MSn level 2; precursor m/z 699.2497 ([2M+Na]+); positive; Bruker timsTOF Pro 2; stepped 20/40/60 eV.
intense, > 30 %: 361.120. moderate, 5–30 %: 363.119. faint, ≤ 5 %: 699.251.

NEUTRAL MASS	338.1300
FORMULA	C16H22N2O4S
PRECURSOR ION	C32H44N4NaO8S2+
